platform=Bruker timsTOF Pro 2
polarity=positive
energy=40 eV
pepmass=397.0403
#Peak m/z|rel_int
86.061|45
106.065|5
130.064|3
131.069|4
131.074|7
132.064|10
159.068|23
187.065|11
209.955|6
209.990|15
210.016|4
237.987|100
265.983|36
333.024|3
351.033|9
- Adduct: [M+H]+
- Top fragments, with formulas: 351.033 C15H16BrN2O3+, 265.983 C11H9BrNO2+, 237.987 C10H9BrNO+, 209.990 C9H9BrN+, 159.068 C10H9NO+, 132.064 C5H10NO3+, 131.074 C9H9N+, 86.061 C4H8NO+
- Neutral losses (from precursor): CH2O2 (formic acid (or H2O + CO)) to 351.033
- Give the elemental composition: C16H17BrN2O5
- How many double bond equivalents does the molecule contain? 9
- Deduced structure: O=C(O)C1COCCN1C(=O)C1CCN(c2ccccc2Br)C1=O
